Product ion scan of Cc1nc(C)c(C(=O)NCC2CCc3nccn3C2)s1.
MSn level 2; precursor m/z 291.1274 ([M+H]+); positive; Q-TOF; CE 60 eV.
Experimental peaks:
abundant (over 30%)	112.0222 [C5H6NS+] 121.0766 [C7H9N2+] 140.0171 [C6H6NOS+]
less abundant (5 to 30%)	70.9955 81.0451 [C4H5N2+] 119.0613 [C7H7N2+] 135.0923 [C8H11N2+]
Ion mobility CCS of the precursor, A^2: 170.5
